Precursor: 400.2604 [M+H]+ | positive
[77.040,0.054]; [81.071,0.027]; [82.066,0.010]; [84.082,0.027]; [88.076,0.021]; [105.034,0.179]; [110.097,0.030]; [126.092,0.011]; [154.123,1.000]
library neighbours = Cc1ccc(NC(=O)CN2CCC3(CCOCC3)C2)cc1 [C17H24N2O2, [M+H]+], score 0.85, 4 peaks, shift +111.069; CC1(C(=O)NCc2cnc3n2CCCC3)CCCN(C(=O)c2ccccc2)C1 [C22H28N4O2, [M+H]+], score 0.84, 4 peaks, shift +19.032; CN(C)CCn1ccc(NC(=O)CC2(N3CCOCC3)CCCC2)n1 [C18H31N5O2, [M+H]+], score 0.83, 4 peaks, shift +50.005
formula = C23H33N3O3
rdbe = 9
smiles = c1cccc(C(=O)NC2CCN(C(=O)CC3(N4CCOCC4)CCCC3)CC2)c1
instrument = Bruker timsTOF Pro 2
collision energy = 60 eV
ccs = 198.1
